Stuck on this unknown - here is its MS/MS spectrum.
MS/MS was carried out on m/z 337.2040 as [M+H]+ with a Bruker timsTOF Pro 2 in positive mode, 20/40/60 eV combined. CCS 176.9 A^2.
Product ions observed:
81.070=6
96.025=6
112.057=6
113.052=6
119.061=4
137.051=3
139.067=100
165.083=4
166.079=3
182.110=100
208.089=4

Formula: C17H25FN4O2
Name: 4-(3-fluoropyridin-2-yl)-N-(4-methoxycyclohexyl)piperazine-1-carboxamide
Smiles: O(C)C1CCC(NC(=O)N2CCN(c3ncccc3F)CC2)CC1
